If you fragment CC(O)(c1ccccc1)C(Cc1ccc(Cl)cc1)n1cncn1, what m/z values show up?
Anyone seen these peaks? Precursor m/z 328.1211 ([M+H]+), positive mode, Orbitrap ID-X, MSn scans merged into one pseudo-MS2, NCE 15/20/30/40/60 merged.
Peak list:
TALL (over 30%): 70.0397 [C2H4N3+]. MEDIUM (5 to 30%): 125.0152 [C7H6Cl+] 328.1217 [C18H19ClN3O+]. SHORT (up to 5%): 89.0385 [C7H5+] 105.0698 [C8H9+].
